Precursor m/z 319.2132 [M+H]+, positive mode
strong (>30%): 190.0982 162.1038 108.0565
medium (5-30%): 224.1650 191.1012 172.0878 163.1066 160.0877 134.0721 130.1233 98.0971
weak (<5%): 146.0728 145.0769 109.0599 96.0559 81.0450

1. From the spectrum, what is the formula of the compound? C17H26N4O2
2. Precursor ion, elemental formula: C17H27N4O2+
3. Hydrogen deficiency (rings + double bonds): 7
4. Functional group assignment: amide; methoxy; piperidine
5. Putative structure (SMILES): COCC1CCN(C(=O)C2CCN(c3cnccn3)CC2)CC1
6. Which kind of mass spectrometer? Bruker timsTOF Pro 2
7. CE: 40 eV
8. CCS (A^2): 179.9
